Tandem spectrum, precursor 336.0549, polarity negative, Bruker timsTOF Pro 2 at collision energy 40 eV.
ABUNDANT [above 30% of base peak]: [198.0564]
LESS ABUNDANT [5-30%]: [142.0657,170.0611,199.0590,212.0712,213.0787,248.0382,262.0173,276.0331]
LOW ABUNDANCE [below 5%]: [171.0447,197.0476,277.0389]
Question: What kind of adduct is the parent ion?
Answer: [M-H]-
Question: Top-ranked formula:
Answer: C15H15NO6S
Question: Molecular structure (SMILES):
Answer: COc1ccc(S(=O)(=O)Nc2ccccc2C(=O)O)cc1OC
Question: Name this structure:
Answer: 2-(3,4-dimethoxybenzenesulfonamido)benzoic acid
